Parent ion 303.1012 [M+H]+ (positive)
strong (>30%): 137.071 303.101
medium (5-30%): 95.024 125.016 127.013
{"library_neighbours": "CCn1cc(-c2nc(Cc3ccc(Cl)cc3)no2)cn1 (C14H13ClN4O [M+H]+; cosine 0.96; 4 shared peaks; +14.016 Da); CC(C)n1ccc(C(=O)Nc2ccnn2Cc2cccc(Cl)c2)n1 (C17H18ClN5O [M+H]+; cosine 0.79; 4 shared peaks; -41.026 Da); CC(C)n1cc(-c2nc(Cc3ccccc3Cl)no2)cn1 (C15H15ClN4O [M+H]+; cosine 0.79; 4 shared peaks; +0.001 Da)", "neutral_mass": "302.0934", "formula": "C15H15ClN4O", "diagnostic_ions": "125.016 = chlorobenzyl", "smiles": "Clc1ccccc1Cc1noc(-c2cnn(CCC)c2)n1", "instrument": "Bruker timsTOF Pro 2", "collision_energy": "20 eV", "ccs": "170.1"}
